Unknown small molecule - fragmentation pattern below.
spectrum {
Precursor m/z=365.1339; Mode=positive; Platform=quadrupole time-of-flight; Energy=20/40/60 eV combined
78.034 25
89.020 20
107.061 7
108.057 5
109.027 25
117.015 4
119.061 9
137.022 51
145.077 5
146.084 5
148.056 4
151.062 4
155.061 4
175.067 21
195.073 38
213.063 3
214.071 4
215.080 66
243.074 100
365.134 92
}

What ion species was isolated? [M+H]+. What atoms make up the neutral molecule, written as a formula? C16H15F3N6O. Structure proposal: Cn1cc(-c2noc(C3(C(F)(F)F)CCN(c4ccccn4)C3)n2)cn1.
